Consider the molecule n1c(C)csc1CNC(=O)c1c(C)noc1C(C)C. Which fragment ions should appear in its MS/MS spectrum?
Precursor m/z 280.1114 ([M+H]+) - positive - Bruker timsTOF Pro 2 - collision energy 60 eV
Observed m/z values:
68.049 <7%> C4H6N+;
70.994 <20%>;
72.002 <54%>;
78.034 <3%> C5H4N+;
80.049 <2%> C5H6N+;
82.028 <100%> C4H4NO+;
85.010 <9%>;
112.021 <34%> C5H6NS+;
152.071 <6%> C8H10NO2+
